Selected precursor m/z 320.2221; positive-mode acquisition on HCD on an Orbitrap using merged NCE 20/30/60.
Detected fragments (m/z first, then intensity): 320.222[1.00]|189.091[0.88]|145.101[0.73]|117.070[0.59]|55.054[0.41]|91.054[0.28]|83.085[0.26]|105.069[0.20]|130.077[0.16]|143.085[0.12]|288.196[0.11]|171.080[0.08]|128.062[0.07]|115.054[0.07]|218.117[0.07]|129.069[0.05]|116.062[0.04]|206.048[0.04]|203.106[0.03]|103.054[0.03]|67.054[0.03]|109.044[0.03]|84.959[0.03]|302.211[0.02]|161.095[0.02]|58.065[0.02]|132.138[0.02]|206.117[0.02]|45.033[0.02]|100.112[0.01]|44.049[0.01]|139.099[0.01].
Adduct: [M+H]+
Formula: C19H29NO3
Smiles: COCC(CC(C)C)NCC1CCCc2ccc(C(=O)O)cc21
